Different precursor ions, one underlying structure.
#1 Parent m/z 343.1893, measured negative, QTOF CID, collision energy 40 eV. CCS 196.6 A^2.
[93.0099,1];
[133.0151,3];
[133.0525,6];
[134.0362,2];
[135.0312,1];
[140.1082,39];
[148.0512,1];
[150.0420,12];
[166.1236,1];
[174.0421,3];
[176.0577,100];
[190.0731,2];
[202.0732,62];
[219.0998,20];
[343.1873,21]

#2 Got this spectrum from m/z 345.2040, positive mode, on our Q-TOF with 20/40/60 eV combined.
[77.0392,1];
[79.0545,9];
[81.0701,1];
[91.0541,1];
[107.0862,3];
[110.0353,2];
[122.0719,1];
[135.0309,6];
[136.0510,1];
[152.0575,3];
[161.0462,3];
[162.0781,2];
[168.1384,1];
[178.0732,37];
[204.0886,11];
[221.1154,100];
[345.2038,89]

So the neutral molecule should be 344.1966 from 343.1893 as [M-H]-; 344.1967 from 345.2040 as [M+H]+.
Formula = C17H24N6O2
Fragments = from the [M-H]- precursor, 219.0998 C9H11N6O-, 202.0732 C9H8N5O-, 176.0577 C7H6N5O-, 150.0420 C5H4N5O-, 140.1082 C8H14NO-
Smiles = O=C(CCC1CCCC1)N1CCN(c2nc(=O)c3cn[nH]c3[nH]2)CC1
